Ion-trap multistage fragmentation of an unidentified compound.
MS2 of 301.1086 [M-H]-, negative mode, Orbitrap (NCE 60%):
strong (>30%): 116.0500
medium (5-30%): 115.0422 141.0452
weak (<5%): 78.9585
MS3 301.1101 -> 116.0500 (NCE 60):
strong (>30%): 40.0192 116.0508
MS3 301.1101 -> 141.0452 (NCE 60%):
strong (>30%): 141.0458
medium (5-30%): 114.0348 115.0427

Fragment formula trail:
C18H13N4O- -(C10H7N3O)-> C8H6N-
C18H13N4O- -(C9H8N2O)-> C9H5N2-
FORMULA: C18H14N4O
SMILES: O=C(Nc1cn[nH]c1-c1ccccc1)c1ccc2[nH]ccc2c1
